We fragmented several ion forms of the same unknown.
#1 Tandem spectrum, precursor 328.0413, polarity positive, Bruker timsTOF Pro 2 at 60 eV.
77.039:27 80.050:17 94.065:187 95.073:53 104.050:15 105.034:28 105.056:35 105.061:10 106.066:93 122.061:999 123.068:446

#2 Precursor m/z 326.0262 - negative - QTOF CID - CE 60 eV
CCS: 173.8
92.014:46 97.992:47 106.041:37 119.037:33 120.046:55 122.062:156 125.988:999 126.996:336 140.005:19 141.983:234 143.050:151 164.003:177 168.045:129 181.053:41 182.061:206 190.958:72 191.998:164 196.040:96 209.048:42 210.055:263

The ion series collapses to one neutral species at 327.0340 from 328.0413 as [M+H]+; 327.0335 from 326.0262 as [M-H]-.
Assigned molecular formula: C14H14ClNO4S. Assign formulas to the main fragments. from the [M+H]+ precursor, 123.068 C7H9NO+, 122.061 C7H8NO+, 106.066 C7H8N+, 95.073 C6H9N+, 94.065 C6H8N+. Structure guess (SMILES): COc1ccc(S(=O)(=O)Nc2ccc(C)c(O)c2)cc1Cl.
